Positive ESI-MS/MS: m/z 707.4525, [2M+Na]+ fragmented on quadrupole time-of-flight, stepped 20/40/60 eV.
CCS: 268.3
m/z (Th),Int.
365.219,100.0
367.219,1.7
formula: C21H30N2O2
